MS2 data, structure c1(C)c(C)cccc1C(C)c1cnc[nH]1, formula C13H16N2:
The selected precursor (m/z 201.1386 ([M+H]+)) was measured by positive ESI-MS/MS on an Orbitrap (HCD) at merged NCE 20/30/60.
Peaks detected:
+++ (> 30 %): 95.0600 [C5H7N2+]
++ (5–30 %): 68.0491 201.1384 [C13H17N2+]
+ (≤ 5 %): 41.0384
